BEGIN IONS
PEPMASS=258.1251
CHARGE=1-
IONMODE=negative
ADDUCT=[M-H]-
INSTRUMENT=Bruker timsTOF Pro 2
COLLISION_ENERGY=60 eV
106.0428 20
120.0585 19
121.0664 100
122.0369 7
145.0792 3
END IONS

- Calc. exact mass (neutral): 259.1321
- Parent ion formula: C14H16N3O2-
- Top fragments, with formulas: 121.0664 C8H9O-; 120.0585 C6H6N3-; 106.0428 C5H4N3-
- Composition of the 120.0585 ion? C6H6N3-
- Neutral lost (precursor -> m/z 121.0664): C6H7N3O
- What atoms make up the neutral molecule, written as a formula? C14H17N3O2
- IHD? 8
- Functional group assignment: amide, benzene ring, pyrazole
- Tentative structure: O(CC(=O)Nc1cc(C)n[nH]1)c1cc(C)cc(C)c1
